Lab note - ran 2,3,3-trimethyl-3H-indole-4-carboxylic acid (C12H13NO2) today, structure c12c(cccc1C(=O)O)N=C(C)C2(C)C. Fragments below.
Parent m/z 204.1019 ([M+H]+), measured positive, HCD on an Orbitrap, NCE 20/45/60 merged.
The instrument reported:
# high (above 30% of base peak)
204.102 [C12H14NO2+]
# mid (5-30%)
130.065 [C9H8N+], 143.073 [C10H9N+], 144.081 [C10H10N+], 145.089 [C10H11N+], 158.096 [C11H12N+], 160.112 [C11H14N+], 174.055 [C10H8NO2+], 188.071 [C11H10NO2+], 189.079 [C11H11NO2+]
# low (below 5%)
159.104 [C11H13N+], 186.091 [C12H12NO+]
